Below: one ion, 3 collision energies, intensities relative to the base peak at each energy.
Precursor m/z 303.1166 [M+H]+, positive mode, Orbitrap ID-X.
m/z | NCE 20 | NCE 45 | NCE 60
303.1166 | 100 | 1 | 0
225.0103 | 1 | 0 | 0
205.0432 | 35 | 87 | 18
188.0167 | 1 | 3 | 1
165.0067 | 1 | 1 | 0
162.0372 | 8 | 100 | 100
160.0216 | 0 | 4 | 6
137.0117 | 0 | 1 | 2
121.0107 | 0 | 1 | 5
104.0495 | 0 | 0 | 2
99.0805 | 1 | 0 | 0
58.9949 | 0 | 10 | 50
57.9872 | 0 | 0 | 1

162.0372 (C9H8NS+) becomes the base peak at high energy, while 303.1166 (C16H19N2O2S+) holds that role at low energy.
{"fragments": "205.0432 C10H9N2OS+, 162.0372 C9H8NS+", "formula": "C16H18N2O2S", "smiles": "CC1(NC(=O)c2cnc(-c3ccccc3)s2)CCOCC1"}
